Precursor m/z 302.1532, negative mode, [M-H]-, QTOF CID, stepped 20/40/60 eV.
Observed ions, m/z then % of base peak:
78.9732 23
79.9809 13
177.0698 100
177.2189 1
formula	C13H25N3O3S
smiles	CC(C)=CCCNC(=O)N1CCC(CS(N)(=O)=O)CC1
